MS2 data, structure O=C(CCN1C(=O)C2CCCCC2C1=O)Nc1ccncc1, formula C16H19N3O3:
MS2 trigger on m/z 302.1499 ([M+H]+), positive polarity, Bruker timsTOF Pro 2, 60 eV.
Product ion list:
"78.034","10" <C5H4N+>
"79.054","2" <C6H7+>
"81.070","10" <C6H9+>
"95.061","100" <C5H7N2+>
"96.045","7" <C5H6NO+>
"108.081","4" <C7H10N+>
"110.097","2" <C7H12N+>
"154.087","4" <C8H12NO2+>
